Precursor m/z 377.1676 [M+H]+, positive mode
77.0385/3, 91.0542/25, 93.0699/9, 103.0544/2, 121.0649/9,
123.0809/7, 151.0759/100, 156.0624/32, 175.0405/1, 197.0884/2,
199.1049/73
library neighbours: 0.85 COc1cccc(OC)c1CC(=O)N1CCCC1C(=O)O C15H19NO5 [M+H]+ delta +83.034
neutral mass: 376.1598
formula: C20H22F2N2O3
fragments: 199.1049 C10H13F2N2+, 156.0624 C8H8F2N+, 121.0649 C8H9O+, 93.0699 C7H9+, 91.0542 C7H7+
diagnostic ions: 91.0542 = benzyl/tropylium; 77.0385 = phenyl
groups: amide, methoxy, aniline nitrogen, benzene ring, piperazine, aryl fluoride
smiles: COc1cccc(OC)c1CC(=O)N1CCN(c2c(F)cccc2F)CC1
instrument: Bruker timsTOF Pro 2
collision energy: 40 eV
ccs: 184.8
